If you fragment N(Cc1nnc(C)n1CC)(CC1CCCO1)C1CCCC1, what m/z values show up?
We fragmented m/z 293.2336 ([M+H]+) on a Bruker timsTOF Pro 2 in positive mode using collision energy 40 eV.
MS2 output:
strong, above 30% of base peak	114.0921 [C6H12NO+]	182.1547 [C11H20NO+]
medium, 5-30%	70.0668 [C4H8N+]
weak, below 5%	83.0501 [C5H7O+]	85.0660 [C5H9O+]	96.0816 [C6H10N+]
